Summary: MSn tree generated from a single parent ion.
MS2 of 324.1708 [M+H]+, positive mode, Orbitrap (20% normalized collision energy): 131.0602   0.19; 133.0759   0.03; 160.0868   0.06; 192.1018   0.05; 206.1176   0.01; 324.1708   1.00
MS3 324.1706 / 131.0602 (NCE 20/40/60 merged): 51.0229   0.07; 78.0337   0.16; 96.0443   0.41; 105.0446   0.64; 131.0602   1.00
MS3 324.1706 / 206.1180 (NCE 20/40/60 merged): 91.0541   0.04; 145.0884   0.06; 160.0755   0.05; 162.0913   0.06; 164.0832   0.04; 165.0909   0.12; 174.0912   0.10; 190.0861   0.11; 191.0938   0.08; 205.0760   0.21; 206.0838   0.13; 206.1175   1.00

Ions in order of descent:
C19H22N3O2+, minus C11H15NO2 gives C8H7N2+
C19H22N3O2+, minus C7H6N2 gives C12H16NO2+
{"formula": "C19H21N3O2", "smiles": "COc1cc2c(cc1OC)CN(Cc1cn3ccccc3n1)CC2"}
